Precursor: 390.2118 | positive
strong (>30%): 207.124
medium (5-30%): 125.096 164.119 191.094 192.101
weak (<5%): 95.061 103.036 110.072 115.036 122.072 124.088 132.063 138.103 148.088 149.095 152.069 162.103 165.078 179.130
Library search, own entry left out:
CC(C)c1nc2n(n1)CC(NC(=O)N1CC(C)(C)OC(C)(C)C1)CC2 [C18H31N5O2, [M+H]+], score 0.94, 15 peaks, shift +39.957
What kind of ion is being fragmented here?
[M+H]+
Possible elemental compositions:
C16H33F2NO5S (-0.6 ppm), C14H27F4N5O3 (-1.2 ppm), C17H26F3N5O2 (+1.7 ppm), C17H34F3NOS2 (+2.9 ppm), C10H29FN9O4P (-4.9 ppm); 61 CHNOPSFCl formulas within 10 ppm
Which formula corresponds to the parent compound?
C17H26F3N5O2
Q: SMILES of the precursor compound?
COC1(C(F)(F)F)CCN(C(=O)NC2CCc3nnc(C(C)C)n3C2)CC1
Instrument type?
Bruker timsTOF Pro 2
Collision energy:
60 eV
Collision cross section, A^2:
190.3
